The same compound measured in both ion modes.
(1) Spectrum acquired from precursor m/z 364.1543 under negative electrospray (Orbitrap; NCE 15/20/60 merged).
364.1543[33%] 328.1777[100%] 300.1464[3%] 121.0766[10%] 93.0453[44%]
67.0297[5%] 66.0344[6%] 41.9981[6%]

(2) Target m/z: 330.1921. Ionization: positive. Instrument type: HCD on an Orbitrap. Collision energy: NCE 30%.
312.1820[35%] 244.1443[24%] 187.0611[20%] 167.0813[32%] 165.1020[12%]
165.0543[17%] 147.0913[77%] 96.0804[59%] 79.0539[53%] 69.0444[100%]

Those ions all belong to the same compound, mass 329.1849 from 364.1543 as [M+Cl]-, 329.1848 from 330.1921 as [M+H]+.
formula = C17H23N5O2
fragments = from the [M+H]+ precursor, 312.1820 C17H22N5O+, 147.0913 C9H11N2+, 96.0804 C6H10N+, 79.0539 C6H7+, 69.0444 C3H5N2+
smiles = OC1CC(Cn2cccn2)CC1NC(=O)c1[nH]ncc1C1CCC1
